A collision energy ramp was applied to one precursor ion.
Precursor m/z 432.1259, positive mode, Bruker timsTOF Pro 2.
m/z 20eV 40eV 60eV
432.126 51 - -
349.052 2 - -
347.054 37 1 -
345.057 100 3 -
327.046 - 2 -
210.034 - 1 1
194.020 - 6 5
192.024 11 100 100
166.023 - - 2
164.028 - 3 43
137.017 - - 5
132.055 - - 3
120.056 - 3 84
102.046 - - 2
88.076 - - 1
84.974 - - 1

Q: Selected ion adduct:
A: [M+H]+
Q: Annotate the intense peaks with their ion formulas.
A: 345.057 C16H14ClN4OS+, 164.028 C7H6N3S+
Q: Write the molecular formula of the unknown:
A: C20H22ClN5O2S
Q: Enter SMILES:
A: Cn1cc(-c2nc(C(=O)NCC(c3cccc(Cl)c3)N3CCOCC3)cs2)cn1
